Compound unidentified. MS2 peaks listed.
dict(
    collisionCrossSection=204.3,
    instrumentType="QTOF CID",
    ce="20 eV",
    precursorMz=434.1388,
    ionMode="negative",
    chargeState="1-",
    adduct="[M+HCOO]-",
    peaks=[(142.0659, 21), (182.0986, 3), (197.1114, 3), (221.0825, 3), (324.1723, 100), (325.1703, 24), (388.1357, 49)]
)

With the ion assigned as [M+HCOO]-, the free molecule has mass 434.1388 - 44.9982 = 389.1406.
110 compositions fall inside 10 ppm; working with C19H23N3O4S (-0.8 ppm; RDBE 10).
Sub-formulas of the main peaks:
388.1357 C19H22N3O4S-, loss of formic acid from the adduct (CH2O2)
324.1723 C19H22N3O2-, loss of CH2O4S
With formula C19H23N3O4S, the structure that explains the spectrum is CN(CC(=O)NC(C)(C)C)C(=O)CN1c2cccc3cccc(c23)S1(=O)=O.
